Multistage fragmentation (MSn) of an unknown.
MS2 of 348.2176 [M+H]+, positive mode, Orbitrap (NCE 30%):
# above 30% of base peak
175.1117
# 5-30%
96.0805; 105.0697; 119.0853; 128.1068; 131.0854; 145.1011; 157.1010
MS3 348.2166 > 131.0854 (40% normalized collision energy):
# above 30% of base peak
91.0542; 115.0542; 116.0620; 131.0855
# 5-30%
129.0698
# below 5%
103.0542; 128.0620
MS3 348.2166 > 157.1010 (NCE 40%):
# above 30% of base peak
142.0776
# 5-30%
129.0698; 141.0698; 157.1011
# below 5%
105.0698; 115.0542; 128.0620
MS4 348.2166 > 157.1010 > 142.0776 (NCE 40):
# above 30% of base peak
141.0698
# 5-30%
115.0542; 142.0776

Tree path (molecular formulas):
C20H30NO4+ -(C10H19NO4)-> C10H11+
C20H30NO4+ -(C8H17NO4)-> C12H13+ -(CH3)-> C11H10+
Formula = C20H29NO4
Smiles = COCC1(O)CCN(C(=O)C2(c3ccc(C)cc3)CCOCC2)CC1
